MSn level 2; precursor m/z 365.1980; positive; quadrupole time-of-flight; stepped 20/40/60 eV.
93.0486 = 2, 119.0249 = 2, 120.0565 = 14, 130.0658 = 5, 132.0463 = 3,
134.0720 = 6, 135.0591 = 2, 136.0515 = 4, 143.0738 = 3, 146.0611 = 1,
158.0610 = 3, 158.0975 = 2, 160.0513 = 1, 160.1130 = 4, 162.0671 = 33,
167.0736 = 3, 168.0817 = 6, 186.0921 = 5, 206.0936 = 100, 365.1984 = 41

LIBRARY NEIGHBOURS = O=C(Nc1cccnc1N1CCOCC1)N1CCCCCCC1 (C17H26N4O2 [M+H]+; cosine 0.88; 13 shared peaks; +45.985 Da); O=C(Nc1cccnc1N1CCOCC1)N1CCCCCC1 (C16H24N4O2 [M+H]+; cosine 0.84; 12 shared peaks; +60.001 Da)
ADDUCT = [M+H]+
CANDIDATE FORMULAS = C16H27F3N4S (-0.4 ppm), C13H26ClFN8O (+1.4 ppm), C21H24N4O2 (+2.2 ppm), C19H34Cl2O2 (-7.9 ppm); 49 CHNOPSFCl formulas within 10 ppm
FORMULA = C21H24N4O2
FRAGMENTS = 206.0936 C10H12N3O2+; 168.0817 C12H10N+; 162.0671 C8H8N3O+; 134.0720 C7H8N3+; 120.0565 C6H6N3+
SMILES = O=C(Nc1cccnc1N1CCOCC1)N1CC2(CCC2)c2ccccc21
